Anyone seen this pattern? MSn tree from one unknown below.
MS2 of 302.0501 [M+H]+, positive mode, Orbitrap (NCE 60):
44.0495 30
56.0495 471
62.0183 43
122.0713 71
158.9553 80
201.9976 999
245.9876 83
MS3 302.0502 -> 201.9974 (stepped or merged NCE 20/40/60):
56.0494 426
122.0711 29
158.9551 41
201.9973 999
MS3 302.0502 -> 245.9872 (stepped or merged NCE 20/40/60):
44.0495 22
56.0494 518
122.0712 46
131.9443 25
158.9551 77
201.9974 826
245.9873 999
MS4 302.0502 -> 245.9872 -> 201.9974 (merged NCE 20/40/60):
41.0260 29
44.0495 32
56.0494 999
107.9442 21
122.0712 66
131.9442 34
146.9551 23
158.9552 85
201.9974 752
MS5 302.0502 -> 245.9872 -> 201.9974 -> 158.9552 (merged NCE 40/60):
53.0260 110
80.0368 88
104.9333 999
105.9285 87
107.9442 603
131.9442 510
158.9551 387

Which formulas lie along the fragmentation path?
C11H17BrN3O2+ -(C5H8O2)-> C6H9BrN3+
C11H17BrN3O2+ -(C4H8)-> C7H9BrN3O2+ -(CO2)-> C6H9BrN3+ -(C2H5N)-> C4H4BrN2+
1. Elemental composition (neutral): C11H16BrN3O2
2. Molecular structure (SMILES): O=C(OC(C)(C)C)N1CCn2c(Br)cnc2C1
